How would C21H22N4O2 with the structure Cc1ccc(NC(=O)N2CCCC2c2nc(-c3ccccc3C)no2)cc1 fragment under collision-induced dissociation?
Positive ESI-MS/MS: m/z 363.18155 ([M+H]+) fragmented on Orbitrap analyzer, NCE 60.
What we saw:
  70.06473,100
  116.04905,15
  134.05960,8
  159.05489,6
